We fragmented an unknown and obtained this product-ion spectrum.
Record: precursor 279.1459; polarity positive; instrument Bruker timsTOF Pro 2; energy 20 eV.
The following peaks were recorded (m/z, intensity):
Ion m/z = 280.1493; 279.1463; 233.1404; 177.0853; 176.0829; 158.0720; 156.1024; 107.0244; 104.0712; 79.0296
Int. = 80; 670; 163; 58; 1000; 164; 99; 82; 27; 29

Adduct [M+H]+ -> M = 279.1459 - 1.0073 = 278.1386 Da
Accurate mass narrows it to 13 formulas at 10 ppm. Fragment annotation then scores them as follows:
C13H18N4O3 +2.6 ppm, 92%
C11H23N2O4P -3.3 ppm, 85%
C12H23ClN2O3 -3.9 ppm, 85%
C11H15FN8 -6.3 ppm, 84%
C13H18F4N2 -7.1 ppm, 80%
Taking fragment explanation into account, C13H18N4O3 ranks highest (+2.6 ppm; RDBE 7).
Key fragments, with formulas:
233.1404 C12H17N4O+, loss of formic acid (or H2O + CO) (CH2O2)
176.0829 C9H10N3O+, loss of C4H9NO2
158.0720 C9H8N3+, loss of C4H11NO3
156.1024 C8H14NO2+, loss of C5H5N3O
107.0244 C5H3N2O+, loss of C8H16N2O2
Output: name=2-{ethyl[3-(pyrazine-2-amido)cyclobutyl]amino}acetic acid; formula=C13H18N4O3; smiles=c1(C(=O)NC2CC(N(CC)CC(=O)O)C2)cnccn1
